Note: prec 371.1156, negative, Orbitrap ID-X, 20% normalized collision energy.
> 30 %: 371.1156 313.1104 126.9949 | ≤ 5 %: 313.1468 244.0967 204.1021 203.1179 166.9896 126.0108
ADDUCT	[M-H]-
CANDIDATE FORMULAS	C15H23F3O5S (+2.8 ppm), C20H21ClN2O3 (-3.2 ppm), C13H20N6O5S (+3.5 ppm), C12H22ClFN4O6 (+4.5 ppm); 56 CHNOPSFCl formulas within 5 ppm
FORMULA	C20H21ClN2O3
GROUPS	amide; lactam; benzene ring; aryl chloride
SMILES	Cc1ccc(NC(=O)COc2ccc(Cl)cc2)cc1N1CCCCC1=O
